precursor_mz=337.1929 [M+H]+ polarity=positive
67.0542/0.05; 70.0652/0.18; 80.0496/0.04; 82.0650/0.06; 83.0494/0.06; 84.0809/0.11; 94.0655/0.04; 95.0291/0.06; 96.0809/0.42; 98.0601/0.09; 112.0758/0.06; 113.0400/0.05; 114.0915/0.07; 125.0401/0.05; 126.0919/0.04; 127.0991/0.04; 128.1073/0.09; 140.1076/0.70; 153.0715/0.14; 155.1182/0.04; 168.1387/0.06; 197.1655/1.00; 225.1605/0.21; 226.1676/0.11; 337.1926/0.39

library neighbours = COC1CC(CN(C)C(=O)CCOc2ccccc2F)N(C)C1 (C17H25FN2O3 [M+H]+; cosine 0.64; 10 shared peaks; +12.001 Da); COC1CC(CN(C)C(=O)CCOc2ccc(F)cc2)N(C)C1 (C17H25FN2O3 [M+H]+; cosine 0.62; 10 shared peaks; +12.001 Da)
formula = C18H25FN2O3
precursor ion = C18H26FN2O3+
groups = amide; secondary amine; benzene ring; aryl fluoride
smiles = CC(C)(Oc1ccc(F)cc1)C(=O)N1CC(NC2CCOCC2)C1
name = 2-(4-fluorophenoxy)-2-methyl-1-{3-[(oxan-4-yl)amino]azetidin-1-yl}propan-1-one
instrument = Bruker timsTOF Pro 2
collision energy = 20/40/60 eV combined
ccs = 175.4
